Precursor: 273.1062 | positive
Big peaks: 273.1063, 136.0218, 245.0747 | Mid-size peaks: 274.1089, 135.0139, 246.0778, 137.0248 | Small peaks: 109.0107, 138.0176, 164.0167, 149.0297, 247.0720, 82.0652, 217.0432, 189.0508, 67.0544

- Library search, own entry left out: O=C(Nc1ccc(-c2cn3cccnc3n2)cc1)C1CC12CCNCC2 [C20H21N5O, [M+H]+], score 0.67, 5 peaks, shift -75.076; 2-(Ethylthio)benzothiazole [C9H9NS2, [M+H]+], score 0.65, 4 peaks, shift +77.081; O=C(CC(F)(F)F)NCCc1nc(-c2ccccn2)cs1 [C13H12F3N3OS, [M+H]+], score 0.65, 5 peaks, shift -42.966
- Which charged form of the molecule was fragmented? [M+H]+
- Predicted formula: C15H16N2OS
- Fragment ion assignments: 245.0747 C13H13N2OS+, 136.0218 C7H6NS+, 135.0139 C7H5NS+
- Name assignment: 6-{thieno[2,3-c]pyridine-2-carbonyl}-6-azaspiro[3.4]octane
- Any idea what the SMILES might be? O=C(c1cc2ccncc2s1)N1CCC2(CCC2)C1
- Instrument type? Bruker timsTOF Pro 2
- Which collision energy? 20/40/60 eV combined
- CCS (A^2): 169.7
